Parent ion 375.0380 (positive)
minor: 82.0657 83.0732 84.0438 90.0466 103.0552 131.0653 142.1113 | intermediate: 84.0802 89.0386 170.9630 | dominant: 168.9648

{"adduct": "[M+H]+", "neutral_mass": "374.0300", "formula": "C14H19BrN2O3S", "fragments": "168.9648 C7H6Br+, 89.0386 C7H5+, 84.0802 C5H10N+", "diagnostic_ions": "84.0802 = tetrahydropyridinium (piperidine type)", "smiles": "NC1CCCN(C(=O)CS(=O)(=O)Cc2cccc(Br)c2)C1", "instrument": "Bruker timsTOF Pro 2", "collision_energy": "60 eV", "ccs": "172.3"}
